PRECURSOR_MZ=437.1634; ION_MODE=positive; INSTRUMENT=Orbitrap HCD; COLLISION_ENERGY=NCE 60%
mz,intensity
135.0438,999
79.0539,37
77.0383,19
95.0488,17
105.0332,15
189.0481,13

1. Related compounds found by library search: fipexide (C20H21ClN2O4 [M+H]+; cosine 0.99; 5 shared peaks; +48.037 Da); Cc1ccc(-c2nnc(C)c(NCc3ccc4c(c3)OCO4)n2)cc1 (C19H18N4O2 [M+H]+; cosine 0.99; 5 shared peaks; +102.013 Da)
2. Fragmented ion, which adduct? [M+H]+
3. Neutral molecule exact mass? 436.1569
4. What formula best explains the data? C23H24N4O3S
5. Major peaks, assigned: 135.0438 C8H7O2+; 79.0539 C6H7+
6. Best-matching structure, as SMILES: O=C(Cc1csc(Nc2ccccc2)n1)N1CCN(Cc2ccc3c(c2)OCO3)CC1
